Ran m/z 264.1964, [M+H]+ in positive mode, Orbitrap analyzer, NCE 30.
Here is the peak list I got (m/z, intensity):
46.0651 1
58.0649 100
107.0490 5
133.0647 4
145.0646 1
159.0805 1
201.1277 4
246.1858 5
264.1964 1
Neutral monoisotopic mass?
263.1885
Possible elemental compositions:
C9H25N7S (-0.3 ppm), C13H26FNO3 (-2.1 ppm), C16H25NO2 (+2.3 ppm)
Molecular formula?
C16H25NO2
Name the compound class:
Alcohols and polyols
Annotation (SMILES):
C1CCC(O)(C(CN(C)C)c2ccc(O)cc2)CC1
What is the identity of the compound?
Desvenlafaxine
